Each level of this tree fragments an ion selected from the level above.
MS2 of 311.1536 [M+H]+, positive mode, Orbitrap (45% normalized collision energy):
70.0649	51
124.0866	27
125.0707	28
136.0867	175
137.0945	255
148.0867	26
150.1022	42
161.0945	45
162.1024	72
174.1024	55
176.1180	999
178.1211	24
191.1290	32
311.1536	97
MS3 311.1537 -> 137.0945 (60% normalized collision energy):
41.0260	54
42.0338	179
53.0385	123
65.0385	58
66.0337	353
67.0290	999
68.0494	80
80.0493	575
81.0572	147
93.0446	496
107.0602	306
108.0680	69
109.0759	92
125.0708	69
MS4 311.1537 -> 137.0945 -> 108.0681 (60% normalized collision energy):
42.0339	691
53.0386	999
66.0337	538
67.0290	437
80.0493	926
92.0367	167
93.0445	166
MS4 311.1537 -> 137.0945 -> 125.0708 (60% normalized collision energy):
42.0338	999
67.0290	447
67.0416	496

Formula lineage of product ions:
C14H23N4O2S+ -(C7H12NO2S)-> C7H11N3+ -(CH3N)-> C6H8N2+
FORMULA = C14H22N4O2S
NAME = N-[1-(4,6-dimethylpyrimidin-2-yl)pyrrolidin-3-yl]-N-methylcyclopropanesulfonamide
SMILES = Cc1cc(C)nc(N2CCC(N(C)S(=O)(=O)C3CC3)C2)n1
